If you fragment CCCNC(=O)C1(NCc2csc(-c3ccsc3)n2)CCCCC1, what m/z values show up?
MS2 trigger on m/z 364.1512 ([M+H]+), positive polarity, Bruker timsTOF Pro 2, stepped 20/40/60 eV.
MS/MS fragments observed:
INTENSE: 179.995 277.084 364.152. MODERATE: 110.006. FAINT: 70.996 152.983 197.021 260.057.
